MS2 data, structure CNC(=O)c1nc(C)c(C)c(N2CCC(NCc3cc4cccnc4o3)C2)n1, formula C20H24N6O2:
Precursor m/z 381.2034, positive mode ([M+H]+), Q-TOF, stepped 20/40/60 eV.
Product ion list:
S (>30%): [381.2036 [C20H25N6O2+], 132.0447 [C8H6NO+]]
M (5-30%): [233.1401 [C12H17N4O+], 104.0499 [C7H6N+]]
W (<5%): [248.1510 [C12H18N5O+], 221.1313, 205.1086 [C10H13N4O+], 174.1031 [C10H12N3+], 78.0343 [C5H4N+], 77.0390]
Ion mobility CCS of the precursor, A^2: 185.1
